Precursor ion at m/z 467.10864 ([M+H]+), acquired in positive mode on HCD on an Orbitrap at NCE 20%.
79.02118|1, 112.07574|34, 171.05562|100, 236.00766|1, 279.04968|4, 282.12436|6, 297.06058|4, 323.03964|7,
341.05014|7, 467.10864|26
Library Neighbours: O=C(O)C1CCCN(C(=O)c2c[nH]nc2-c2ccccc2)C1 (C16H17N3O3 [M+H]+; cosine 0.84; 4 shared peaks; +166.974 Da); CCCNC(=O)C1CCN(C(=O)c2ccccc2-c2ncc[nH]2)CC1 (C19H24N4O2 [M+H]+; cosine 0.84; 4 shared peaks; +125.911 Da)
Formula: C23H23BrN4O2
Precursor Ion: C23H24BrN4O2+
Class: Organoheterocyclic compounds > Piperidines > N-acylpiperidines
Smiles: Cc1cc(Br)ccc1NC(=O)C1CCN(C(=O)c2cccn2-c2cccnc2)CC1
Name: N-(4-BROMO-2-METHYLPHENYL)-1-[1-(PYRIDIN-3-YL)-1H-PYRROLE-2-CARBONYL]PIPERIDINE-4-CARBOXAMIDE
